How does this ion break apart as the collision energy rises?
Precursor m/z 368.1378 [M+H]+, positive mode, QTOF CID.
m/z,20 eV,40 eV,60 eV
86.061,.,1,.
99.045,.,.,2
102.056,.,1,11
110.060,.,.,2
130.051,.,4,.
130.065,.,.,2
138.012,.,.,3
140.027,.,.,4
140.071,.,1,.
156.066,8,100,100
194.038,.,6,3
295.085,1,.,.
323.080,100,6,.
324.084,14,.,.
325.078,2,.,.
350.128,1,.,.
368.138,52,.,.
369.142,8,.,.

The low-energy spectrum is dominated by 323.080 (C15H16ClN2O4+), the high-energy spectrum by 156.066 (C7H10NO3+).
Q: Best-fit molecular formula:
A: C17H22ClN3O4
Q: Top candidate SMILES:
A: CN(C)CCN(CC(=O)O)C(=O)C1CC(=O)N(c2ccccc2Cl)C1
Q: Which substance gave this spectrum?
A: 2-{1-[1-(2-chlorophenyl)-5-oxopyrrolidin-3-yl]-N-[2-(dimethylamino)ethyl]formamido}acetic acid
